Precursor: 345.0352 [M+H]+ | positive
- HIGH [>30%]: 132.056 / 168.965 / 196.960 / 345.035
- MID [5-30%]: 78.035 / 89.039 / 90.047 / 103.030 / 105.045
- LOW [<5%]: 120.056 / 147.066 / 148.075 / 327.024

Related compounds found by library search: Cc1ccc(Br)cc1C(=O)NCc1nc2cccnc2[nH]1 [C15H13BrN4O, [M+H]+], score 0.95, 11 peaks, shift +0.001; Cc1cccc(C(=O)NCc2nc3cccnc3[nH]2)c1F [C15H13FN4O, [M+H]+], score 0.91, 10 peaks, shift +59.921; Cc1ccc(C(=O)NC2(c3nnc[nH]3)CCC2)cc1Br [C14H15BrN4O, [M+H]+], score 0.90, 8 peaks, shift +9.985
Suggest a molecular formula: C15H13BrN4O
Key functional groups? amide, benzene ring, pyridine, imidazole, aryl bromide
Structure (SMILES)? Cc1cc(Br)cc(C(=O)NCc2nc3cccnc3[nH]2)c1
MS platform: Bruker timsTOF Pro 2
Which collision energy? stepped 20/40/60 eV
CCS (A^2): 179.1
